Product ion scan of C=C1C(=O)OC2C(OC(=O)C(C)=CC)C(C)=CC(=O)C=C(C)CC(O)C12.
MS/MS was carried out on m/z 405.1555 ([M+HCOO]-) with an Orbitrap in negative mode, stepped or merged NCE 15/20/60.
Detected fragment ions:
44.9978(100)  99.0449(81)  179.0709(7)  197.0966(10)  215.1071(31)  259.0964(23)  315.1588(6)  359.1482(22)
